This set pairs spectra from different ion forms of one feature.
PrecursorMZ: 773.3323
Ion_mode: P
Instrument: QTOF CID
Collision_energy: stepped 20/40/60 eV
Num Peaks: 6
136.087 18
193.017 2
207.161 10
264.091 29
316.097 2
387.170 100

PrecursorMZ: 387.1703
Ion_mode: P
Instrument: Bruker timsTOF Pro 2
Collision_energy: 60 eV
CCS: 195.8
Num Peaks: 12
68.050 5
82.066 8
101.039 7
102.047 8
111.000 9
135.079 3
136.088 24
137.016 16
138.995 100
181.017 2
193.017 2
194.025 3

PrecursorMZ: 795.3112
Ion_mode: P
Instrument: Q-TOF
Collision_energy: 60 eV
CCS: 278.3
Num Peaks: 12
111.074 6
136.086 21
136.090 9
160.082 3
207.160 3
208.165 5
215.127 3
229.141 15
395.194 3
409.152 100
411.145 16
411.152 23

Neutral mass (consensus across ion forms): 386.1625 from 773.3323 as [2M+H]+, 386.1630 from 387.1703 as [M+H]+, 386.1610 from 795.3112 as [2M+Na]+
Q: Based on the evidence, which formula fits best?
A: C19H23ClN6O
Q: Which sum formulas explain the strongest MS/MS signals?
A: from the [M+H]+ precursor, 136.088 C7H10N3+; 111.000 C6H4Cl+; 82.066 C5H8N+; 68.050 C4H6N+
Q: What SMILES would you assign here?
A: C1CC1c1nnc(CN(CCC)Cc2nnc(-c3ccccc3Cl)o2)n1C
